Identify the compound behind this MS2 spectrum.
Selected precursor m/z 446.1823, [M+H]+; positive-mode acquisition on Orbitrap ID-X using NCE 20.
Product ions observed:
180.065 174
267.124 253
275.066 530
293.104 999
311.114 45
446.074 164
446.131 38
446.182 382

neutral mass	445.1750
precursor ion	C24H24N5O4+
fragments	293.104 C16H13N4O2+, 267.124 C15H15N4O+, 180.065 C9H10NO3+
formula	C24H23N5O4
rdbe	16
groups	methoxy; urea; benzene ring; pyrazole; pyrimidine
smiles	COc1cc(NC(=O)N2CCc3c(nc4cc(-c5ccccc5)[nH]n4c3=O)C2)cc(OC)c1
